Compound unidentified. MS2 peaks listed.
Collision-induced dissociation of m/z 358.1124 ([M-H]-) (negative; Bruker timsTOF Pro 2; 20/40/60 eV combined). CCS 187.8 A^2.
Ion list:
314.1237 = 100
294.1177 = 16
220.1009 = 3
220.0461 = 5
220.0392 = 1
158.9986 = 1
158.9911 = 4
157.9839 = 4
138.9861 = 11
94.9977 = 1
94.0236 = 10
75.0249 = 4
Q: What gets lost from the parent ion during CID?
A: CO2 (carbon dioxide) to 314.1237
Q: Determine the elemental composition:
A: C16H22FNO5S
Q: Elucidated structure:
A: CC(C)COC1CCN(S(=O)(=O)c2ccc(C(=O)O)c(F)c2)CC1
